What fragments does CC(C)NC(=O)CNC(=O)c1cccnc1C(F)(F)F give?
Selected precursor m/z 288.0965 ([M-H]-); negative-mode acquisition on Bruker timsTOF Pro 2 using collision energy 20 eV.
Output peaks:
>30%: 141.067	146.023. 5-30%: 113.072	288.097.
